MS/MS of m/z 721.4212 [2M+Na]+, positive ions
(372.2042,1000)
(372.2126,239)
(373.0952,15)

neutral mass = 349.2166
formula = C19H28FN3O2
precursor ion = C38H56F2N6NaO4+
instrument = Bruker timsTOF Pro 2
collision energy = 20 eV
ccs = 274.2
